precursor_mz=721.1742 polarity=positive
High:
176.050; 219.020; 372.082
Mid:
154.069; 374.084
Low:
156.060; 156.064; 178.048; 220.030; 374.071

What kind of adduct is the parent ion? [2M+Na]+. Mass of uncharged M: 349.0919. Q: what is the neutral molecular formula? C16H19N3O2S2. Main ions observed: 154.069 C8H12NS+. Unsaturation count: 9. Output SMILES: Cc1nc(C(C)(C)NS(=O)(=O)Cc2cccc(C#N)c2)sc1C. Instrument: Bruker timsTOF Pro 2. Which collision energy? 40 eV. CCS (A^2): 245.9.
